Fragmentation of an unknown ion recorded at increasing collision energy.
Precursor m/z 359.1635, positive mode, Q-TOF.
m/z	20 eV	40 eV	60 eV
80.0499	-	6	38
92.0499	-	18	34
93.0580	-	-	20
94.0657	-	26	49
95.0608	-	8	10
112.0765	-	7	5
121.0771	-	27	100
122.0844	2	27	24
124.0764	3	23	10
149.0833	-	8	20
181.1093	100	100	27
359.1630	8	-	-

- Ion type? [M+H]+
- For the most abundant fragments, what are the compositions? 94.0657 C6H8N+, 92.0499 C6H6N+, 80.0499 C5H6N+
- From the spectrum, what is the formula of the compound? C17H19FN6O2
- Proposed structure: COC1CN(Cc2nc(Cc3cccc(F)c3)no2)CC1c1c[nH]nn1
